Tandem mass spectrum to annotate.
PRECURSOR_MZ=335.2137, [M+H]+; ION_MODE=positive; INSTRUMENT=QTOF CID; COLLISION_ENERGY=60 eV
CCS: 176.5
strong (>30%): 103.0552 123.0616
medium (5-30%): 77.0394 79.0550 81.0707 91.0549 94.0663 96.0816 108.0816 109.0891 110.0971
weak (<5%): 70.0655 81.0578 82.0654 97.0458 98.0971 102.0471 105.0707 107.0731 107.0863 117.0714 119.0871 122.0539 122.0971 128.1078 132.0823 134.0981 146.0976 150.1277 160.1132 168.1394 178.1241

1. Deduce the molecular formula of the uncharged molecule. C19H27FN2O2
2. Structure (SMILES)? CN1CCC(C2OCCC2C(=O)NCCc2ccccc2F)CC1
